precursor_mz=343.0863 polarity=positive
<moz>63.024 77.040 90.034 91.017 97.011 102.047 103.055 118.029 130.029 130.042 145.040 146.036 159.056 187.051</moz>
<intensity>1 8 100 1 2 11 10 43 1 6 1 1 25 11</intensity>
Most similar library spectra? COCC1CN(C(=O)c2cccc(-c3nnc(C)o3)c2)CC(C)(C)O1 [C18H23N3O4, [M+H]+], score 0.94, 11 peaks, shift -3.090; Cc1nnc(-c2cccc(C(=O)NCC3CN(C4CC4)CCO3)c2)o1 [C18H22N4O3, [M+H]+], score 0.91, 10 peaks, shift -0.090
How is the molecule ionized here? [M+H]+
Theoretical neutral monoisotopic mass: 342.0787
Which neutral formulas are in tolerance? C16H14N4O3S (+1.1 ppm), C13H13ClF2N6O (-5.0 ppm), C12H16ClN6O2P (+8.6 ppm); 103 CHNOPSFCl formulas within 10 ppm
Neutral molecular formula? C16H14N4O3S
Peaks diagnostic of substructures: 77.040 = phenyl
Propose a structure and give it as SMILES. Cc1nnc(-c2cccc(C(=O)Nc3nc4c(s3)COCC4)c2)o1
Instrument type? Bruker timsTOF Pro 2
CE: 60 eV
Collision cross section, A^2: 187.0
